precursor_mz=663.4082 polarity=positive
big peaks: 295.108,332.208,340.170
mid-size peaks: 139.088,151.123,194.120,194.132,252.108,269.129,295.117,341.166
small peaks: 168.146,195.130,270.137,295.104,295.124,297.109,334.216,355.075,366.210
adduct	[2M+H]+
formula	C17H25N5O2
groups	urea, pyridine, pyrazole
smiles	CCOc1ncccc1NC(=O)NC(C)Cc1c(C)nn(C)c1C
instrument	Bruker timsTOF Pro 2
collision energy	40 eV
ccs	241.0
